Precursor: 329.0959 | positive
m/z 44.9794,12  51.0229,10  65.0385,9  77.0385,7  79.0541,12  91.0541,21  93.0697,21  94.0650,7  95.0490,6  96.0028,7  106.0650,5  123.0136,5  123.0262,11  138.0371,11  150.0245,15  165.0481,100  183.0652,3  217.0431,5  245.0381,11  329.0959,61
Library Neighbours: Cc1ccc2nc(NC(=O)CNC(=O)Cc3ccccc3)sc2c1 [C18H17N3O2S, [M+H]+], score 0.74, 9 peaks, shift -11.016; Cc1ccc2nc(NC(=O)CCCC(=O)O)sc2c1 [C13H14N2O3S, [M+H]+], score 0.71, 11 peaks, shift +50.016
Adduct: [M+H]+
Formula: C17H16N2O3S
Fragments: 165.0481 C8H9N2S+, 150.0245 C7H6N2S+, 93.0697 C7H9+, 91.0541 C7H7+, 79.0541 C6H7+
Smiles: Cc1ccc2nc(NC(=O)C3C4CC5OC(=O)C3C5C4)sc2c1
Name: N-(6-methyl-1,3-benzothiazol-2-yl)-2-oxohexahydro-2H-3,5-methanocyclopenta[b]furan-7-carboxamide
Instrument: Orbitrap ID-X, MSn scans merged into one pseudo-MS2
Collision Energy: merged NCE 20/40/45/60
